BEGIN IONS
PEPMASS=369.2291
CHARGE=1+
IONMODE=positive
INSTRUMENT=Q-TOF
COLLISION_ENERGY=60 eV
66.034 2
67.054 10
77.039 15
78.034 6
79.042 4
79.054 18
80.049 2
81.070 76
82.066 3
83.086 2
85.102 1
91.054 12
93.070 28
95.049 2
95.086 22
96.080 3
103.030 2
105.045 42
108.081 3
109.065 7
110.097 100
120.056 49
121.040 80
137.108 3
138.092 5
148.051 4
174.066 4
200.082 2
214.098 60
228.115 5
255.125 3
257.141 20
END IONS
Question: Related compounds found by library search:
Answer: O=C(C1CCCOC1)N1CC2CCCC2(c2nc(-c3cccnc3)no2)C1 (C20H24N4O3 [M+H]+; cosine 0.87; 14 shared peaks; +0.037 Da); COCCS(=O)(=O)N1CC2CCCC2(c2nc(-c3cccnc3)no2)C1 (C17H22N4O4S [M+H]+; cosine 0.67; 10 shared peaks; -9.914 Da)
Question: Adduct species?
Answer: [M+H]+
Question: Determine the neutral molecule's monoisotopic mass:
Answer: 368.2212
Question: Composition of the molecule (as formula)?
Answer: C21H28N4O2
Question: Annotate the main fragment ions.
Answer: 214.098 C12H12N3O+, 120.056 C6H6N3+, 110.097 C7H12N+, 105.045 C6H5N2+, 81.070 C6H9+
Question: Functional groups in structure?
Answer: amide, pyridine, pyrrolidine
Question: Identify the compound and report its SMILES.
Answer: CC(C)C(C)CC(=O)N1CC2CCCC2(c2nc(-c3cccnc3)no2)C1
